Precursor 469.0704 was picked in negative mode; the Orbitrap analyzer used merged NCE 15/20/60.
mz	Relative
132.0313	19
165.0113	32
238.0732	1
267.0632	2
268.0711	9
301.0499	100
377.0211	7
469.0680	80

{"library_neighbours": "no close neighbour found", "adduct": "[M+Cl]-", "formula": "C17H18N6O6S", "rdbe": "12", "groups": "alcohol; nitro; thioether; benzene ring; imidazole; pyrimidine", "smiles": "Nc1nc(SCc2ccc([N+](=O)[O-])cc2)c2ncn(C3OC(CO)C(O)C3O)c2n1", "name": "NBTGR"}
